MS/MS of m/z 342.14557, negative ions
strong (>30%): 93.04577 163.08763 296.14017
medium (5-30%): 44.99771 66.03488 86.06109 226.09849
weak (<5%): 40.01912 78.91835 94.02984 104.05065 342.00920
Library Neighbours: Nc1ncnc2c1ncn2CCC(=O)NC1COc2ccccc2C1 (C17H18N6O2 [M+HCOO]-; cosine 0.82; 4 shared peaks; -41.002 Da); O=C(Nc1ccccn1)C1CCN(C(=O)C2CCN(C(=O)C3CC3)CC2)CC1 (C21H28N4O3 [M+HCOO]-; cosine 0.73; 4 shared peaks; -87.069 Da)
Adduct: [M+HCOO]-
Formula: C17H19N3O2
Smiles: C(NC(=O)c1ccnc(NC(=O)C(C)C)c1)c1ccccc1
Instrument: Orbitrap ID-X, MSn scans merged into one pseudo-MS2
Collision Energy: merged NCE 15/20/40/60
